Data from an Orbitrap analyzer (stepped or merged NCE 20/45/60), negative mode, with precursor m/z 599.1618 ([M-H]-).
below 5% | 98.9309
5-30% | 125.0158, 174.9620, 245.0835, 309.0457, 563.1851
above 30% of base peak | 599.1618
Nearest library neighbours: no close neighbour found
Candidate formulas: C19H28F4N10O4S2 (+3.0 ppm), C31H29ClN6O3S (-3.3 ppm), C20H33F5N4O7S2 (-3.3 ppm); 451 CHNOPSFCl formulas within 5 ppm
Neutral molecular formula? C31H29ClN6O3S
MS2 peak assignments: 563.1851 C31H27N6O3S-, 174.9620 C6H4ClO2S-
Ontology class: Organoheterocyclic compounds > Diazines > Pyrimidines and pyrimidine derivatives
Best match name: Kira8
What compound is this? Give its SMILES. Cc1ccc2c(NS(=O)(=O)c3ccccc3Cl)cccc2c1Oc1ncccc1-c1ccnc(NC2CCCNC2)n1
